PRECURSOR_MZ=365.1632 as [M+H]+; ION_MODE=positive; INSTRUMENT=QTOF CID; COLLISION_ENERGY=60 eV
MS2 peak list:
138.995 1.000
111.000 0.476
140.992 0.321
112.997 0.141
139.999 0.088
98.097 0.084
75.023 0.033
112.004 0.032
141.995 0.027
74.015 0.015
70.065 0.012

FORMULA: C19H25ClN2O3
SMILES: CC1(O)CCCN(C(=O)C2CCCN(C(=O)c3ccc(Cl)cc3)C2)C1
